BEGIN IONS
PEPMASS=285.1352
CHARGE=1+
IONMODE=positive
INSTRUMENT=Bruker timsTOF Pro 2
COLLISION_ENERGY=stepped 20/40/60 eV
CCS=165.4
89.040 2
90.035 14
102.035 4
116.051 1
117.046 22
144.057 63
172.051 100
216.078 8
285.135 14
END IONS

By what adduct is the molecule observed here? [M+H]+
Neutral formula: C15H16N4O2
Best-matching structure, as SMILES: O=C(c1cccc(-c2ncn[nH]2)c1)N1CCOCC12CC2
